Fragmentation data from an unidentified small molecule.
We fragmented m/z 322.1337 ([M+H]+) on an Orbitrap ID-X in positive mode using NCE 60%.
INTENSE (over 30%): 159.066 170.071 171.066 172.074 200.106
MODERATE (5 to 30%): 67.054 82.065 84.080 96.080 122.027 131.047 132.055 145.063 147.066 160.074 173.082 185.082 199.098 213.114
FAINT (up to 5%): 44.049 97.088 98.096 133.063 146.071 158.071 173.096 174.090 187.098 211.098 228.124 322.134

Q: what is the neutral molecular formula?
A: C14H19N5O2S
Q: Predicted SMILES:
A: CN(C1CCCN(c2ncnc3cnccc23)C1)S(C)(=O)=O
Q: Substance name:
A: N-methyl-N-(1-{pyrido[3,4-d]pyrimidin-4-yl}piperidin-3-yl)methanesulfonamide
